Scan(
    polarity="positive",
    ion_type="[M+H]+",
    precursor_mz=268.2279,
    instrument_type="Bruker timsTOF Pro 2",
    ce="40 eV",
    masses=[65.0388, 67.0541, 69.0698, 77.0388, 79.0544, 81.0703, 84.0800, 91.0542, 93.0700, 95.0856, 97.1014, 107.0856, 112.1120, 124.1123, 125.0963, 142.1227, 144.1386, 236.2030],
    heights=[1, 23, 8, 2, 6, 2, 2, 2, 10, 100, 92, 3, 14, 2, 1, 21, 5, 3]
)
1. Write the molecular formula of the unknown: C16H29NO2
2. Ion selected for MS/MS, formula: C16H30NO2+
3. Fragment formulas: 97.1014 C7H13+; 95.0856 C7H11+; 67.0541 C5H7+
4. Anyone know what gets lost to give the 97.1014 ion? C9H17NO2
5. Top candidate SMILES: COCCC1(CNC(=O)C2CCCCCC2)CCC1
